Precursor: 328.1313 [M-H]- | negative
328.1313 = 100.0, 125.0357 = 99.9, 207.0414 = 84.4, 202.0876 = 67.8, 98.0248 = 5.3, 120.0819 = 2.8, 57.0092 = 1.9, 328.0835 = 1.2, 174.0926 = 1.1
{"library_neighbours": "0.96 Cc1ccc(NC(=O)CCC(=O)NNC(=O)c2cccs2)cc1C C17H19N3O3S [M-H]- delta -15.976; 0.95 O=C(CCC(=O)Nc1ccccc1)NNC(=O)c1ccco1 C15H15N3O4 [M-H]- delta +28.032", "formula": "C17H19N3O4", "fragments": "207.0414 C9H7N2O4-, 202.0876 C12H12NO2-, 125.0357 C5H5N2O2-", "smiles": "Cc1ccc(NC(=O)CCC(=O)NNC(=O)c2ccco2)c(C)c1", "name": "N-(2,4-dimethylphenyl)-4-[2-(2-furoyl)hydrazino]-4-oxobutanamide", "instrument": "Orbitrap ID-X", "collision_energy": "NCE 20%"}
